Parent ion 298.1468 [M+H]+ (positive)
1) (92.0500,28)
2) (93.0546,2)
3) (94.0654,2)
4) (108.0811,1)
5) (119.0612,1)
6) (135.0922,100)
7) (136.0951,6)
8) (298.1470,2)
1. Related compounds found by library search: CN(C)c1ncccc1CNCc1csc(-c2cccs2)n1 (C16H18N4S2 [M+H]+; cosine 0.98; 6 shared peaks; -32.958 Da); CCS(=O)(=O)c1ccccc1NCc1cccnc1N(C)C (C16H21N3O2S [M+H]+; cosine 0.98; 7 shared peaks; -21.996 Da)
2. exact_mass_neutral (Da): 297.1390
3. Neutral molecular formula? C16H16FN5
4. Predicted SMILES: CN(C)c1ncccc1CNc1ncnc2c(F)cccc12
5. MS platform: Bruker timsTOF Pro 2
6. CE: 20/40/60 eV combined
7. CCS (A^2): 165.5
